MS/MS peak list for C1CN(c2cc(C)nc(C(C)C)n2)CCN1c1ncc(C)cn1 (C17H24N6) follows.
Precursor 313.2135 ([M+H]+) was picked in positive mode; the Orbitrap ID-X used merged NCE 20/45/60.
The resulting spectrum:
- strong: 162.102 [C9H12N3+]	178.134 [C10H16N3+]	313.213 [C17H25N6+]
- medium: 111.055	136.087 [C7H10N3+]	147.079 [C8H9N3+]
- weak: 68.049 [C4H6N+]	109.076	120.055 [C6H6N3+]	150.115	151.123	163.097 [C8H11N4+]	163.110 [C9H13N3+]
